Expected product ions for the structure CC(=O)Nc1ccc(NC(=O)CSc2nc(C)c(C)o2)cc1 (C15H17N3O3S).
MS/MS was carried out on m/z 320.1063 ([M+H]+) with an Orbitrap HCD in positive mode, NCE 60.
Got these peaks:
strong (>30%): 55.054 82.065 100.021 121.076 128.016 142.032
medium (5-30%): 42.034 54.034 58.995 98.060 106.065 132.068 149.070 151.086 170.027
weak (<5%): 41.038 43.018 67.041 109.075 150.078
